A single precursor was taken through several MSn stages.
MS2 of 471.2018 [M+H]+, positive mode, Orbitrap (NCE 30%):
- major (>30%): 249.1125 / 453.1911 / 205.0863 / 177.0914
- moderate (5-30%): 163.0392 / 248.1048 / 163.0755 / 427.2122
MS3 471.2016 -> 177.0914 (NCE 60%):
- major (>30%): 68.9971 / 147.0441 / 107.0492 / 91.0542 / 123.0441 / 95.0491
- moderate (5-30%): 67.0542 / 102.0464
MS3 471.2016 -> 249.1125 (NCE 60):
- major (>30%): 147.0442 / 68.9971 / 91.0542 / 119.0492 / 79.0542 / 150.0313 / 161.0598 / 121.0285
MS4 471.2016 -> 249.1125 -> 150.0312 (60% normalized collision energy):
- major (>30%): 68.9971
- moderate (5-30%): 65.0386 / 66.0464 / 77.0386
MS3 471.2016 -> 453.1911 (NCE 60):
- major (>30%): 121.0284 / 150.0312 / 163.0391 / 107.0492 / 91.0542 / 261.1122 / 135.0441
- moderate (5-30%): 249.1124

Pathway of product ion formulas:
C26H31O8+ -(C15H18O6)-> C11H13O2+
C26H31O8+ -(C12H14O4)-> C14H17O4+ -(C6H11O)-> C8H6O3+
C26H31O8+ -(H2O)-> C26H29O7+
What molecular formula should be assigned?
C26H30O8
Predicted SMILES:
CCCCCc1cc2cc(O)cc(Oc3c(O)cc(O)c(C(=O)O)c3CCCCC)c2c(=O)o1
